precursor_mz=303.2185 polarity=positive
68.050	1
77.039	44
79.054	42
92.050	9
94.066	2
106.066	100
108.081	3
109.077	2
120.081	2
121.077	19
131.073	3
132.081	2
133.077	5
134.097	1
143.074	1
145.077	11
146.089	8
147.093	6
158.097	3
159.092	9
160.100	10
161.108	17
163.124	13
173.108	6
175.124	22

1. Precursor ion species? [M+H]+
2. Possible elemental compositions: C17H26N4O (+1.9 ppm), C14H27FN4O2 (-1.9 ppm), C16H31ClN2O (-4.2 ppm), C12H26F4N4 (+6.2 ppm), C16H30O5 (+6.3 ppm); 9 CHNOPSFCl formulas within 10 ppm
3. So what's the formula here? C17H26N4O
4. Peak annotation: 175.124 C11H15N2+; 106.066 C7H8N+; 77.039 C6H5+
5. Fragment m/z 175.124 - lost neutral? C6H12N2O
6. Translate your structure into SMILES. Cc1ccc(CNC(=O)NC2(C)CCC2)c(N2CCCC2)n1
7. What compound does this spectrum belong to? 1-{[6-methyl-2-(pyrrolidin-1-yl)pyridin-3-yl]methyl}-3-(1-methylcyclobutyl)urea
8. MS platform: Bruker timsTOF Pro 2
9. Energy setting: 60 eV
10. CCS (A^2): 177.1
